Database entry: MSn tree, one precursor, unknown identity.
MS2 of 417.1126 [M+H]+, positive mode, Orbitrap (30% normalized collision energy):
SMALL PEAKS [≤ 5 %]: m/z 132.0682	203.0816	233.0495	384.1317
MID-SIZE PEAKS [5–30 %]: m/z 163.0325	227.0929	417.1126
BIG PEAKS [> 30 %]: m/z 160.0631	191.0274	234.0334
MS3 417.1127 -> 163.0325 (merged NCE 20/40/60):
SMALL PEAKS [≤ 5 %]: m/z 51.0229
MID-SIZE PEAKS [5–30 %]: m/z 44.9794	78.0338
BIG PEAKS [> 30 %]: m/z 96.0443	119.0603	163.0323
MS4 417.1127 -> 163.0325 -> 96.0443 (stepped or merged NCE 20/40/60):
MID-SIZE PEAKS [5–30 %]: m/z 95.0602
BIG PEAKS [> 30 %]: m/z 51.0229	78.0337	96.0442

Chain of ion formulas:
C21H17N6O2S+ -(C13H10N4O2)-> C8H7N2S+
formula: C21H16N6O2S
smiles: Cc1ccc(-c2cc3c(=O)[nH]nc(SCc4cc(=O)n5ccccc5n4)n3n2)cc1
